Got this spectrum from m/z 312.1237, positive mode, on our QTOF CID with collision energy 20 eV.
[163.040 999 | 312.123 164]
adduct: [M+H]+
candidate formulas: C18H17NO4 (+2.1 ppm), C6H17F4N7OS (+4.1 ppm), C13H17F4NO3 (+6.3 ppm), C8H16ClF2N9 (-6.8 ppm), C8H18ClF4N5O (+9.1 ppm); 43 CHNOPSFCl formulas within 10 ppm
formula: C18H17NO4
precursor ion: C18H18NO4+
fragments: 163.040 C9H7O3+
rdbe: 11
smiles: O=C(NCC1Cc2ccccc2O1)c1cccc2c1OCCO2
name: N-[(2,3-dihydro-1-benzofuran-2-yl)methyl]-2,3-dihydro-1,4-benzodioxine-5-carboxamide
